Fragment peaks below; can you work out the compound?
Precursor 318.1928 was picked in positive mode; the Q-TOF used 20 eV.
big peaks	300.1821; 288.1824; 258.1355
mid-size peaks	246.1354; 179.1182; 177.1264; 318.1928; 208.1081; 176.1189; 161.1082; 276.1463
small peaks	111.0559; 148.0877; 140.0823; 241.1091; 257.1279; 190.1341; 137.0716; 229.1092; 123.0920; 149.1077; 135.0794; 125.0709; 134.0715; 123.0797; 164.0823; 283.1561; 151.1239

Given [M+H]+, one obtains M = 318.1928 - 1.0073 = 317.1855 Da.
Neutral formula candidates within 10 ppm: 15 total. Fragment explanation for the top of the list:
C8H25ClFN9O +0.2 ppm, 49%
C16H23N5O2 +1.1 ppm, 97%
C16H31NOS2 +2.6 ppm, 69%
C11H24ClN9 +3.8 ppm, 32%
C14H28N3O3P -4.1 ppm, 21%
m/z 179.1182 unexplained by C16H31NOS2; explained by C16H23N5O2 as C10H15N2O+.
In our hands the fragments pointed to C16H23N5O2: +1.1 ppm, RDBE 8.
Going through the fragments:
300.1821 C16H22N5O+, loss of water (H2O)
288.1824 C15H22N5O+, loss of formaldehyde (CH2O)
276.1463 C13H18N5O2+, loss of propene (C3H6)
258.1355 C13H16N5O+, loss of C3H8O
246.1354 C12H16N5O+, loss of C4H8O
208.1081 C10H14N3O2+, loss of C6H10N2
179.1182 C10H15N2O+, loss of C6H9N3O
176.1189 C10H14N3+, loss of C6H10N2O2
161.1082 C10H13N2+, loss of C6H11N3O2
Verdict: (2S,3S)-N-[(2-methoxypyrimidin-4-yl)methyl]-2-[1-(propan-2-yl)-1H-pyrazol-5-yl]oxolan-3-amine, formula C16H23N5O2, SMILES COc1nccc(CNC2CCOC2c2ccnn2C(C)C)n1.
A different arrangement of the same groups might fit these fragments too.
